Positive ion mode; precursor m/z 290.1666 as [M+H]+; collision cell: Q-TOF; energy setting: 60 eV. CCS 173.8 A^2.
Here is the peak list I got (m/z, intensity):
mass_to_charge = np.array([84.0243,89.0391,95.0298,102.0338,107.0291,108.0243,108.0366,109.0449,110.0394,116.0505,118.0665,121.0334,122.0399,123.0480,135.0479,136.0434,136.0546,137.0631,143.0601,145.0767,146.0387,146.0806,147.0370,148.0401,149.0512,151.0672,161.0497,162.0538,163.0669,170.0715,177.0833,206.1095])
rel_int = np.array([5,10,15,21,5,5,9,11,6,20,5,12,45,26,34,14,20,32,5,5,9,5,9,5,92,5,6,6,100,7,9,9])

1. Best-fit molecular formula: C16H20FN3O
2. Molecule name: 4-[4-(2,2-dimethylpropanoyl)piperazin-1-yl]-3-fluorobenzonitrile
3. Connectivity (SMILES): CC(C)(C)C(=O)N1CCN(c2ccc(C#N)cc2F)CC1
